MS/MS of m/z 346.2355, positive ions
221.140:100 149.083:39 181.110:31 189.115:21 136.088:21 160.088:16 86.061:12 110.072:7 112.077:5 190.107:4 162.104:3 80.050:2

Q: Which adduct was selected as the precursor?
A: [M+H]+
Q: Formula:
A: C17H27N7O
Q: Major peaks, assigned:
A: 221.140 C11H17N4O+; 189.115 C10H13N4+; 181.110 C8H13N4O+; 149.083 C7H9N4+; 136.088 C7H10N3+
Q: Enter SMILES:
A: COC1CC(c2nc(C3CC3)n[nH]2)N(Cc2ncnn2C(C)(C)C)C1
Q: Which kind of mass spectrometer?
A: Bruker timsTOF Pro 2
Q: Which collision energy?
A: 40 eV
Q: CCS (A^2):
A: 185.2
